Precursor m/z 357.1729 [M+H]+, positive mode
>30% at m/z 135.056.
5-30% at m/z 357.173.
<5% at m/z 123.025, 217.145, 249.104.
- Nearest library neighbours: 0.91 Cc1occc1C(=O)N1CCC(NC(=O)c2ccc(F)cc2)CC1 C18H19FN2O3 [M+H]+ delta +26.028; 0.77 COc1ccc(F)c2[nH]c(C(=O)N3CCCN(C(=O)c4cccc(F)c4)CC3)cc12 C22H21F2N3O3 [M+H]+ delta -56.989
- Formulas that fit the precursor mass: C19H21FN4O2 (+2.2 ppm), C9H19F3N10O2 (+3.3 ppm), C14H22ClFN8 (+4.6 ppm), C17H31Cl2FO2 (-8.1 ppm), C18H29ClN2OS (-9.2 ppm); 63 CHNOPSFCl formulas within 10 ppm
- Which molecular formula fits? C19H21FN4O2
- Annotated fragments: 249.104 C13H14FN2O2+
- What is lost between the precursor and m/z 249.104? C6H8N2
- How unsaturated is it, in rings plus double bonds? 11
- Name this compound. 1-(4-fluorobenzoyl)-4-{4H,5H,6H-pyrrolo[1,2-b]pyrazole-3-carbonyl}-1,4-diazepane
- Inferred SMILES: O=C(c1ccc(F)cc1)N1CCCN(C(=O)c2cnn3c2CCC3)CC1
- Instrument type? Bruker timsTOF Pro 2
- Which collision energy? 20 eV
- Collision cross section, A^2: 179.8
